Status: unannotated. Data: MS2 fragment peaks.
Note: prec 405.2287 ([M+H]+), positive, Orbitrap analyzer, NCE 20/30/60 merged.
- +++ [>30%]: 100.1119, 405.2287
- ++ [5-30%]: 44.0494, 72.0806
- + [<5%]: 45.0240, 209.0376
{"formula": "C24H28N4O2", "smiles": "c1(C(C)=O)c(-c2ccc(OC)cc2)nc2n(CCN(CC)CC)c3ccccc3n12"}
